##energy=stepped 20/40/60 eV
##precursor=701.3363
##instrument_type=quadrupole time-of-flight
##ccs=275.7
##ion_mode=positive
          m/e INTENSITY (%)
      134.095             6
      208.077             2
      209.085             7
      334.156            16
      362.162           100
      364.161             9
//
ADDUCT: [2M+Na]+
FORMULA: C15H25N5O2S
PRECURSOR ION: C30H50N10NaO4S2+
NAME: N-(4-methylcyclohexyl)-2-{[1-(oxan-4-yl)-1H-1,2,3,4-tetrazol-5-yl]sulfanyl}acetamide
SMILES: CC1CCC(NC(=O)CSc2nnnn2C2CCOCC2)CC1
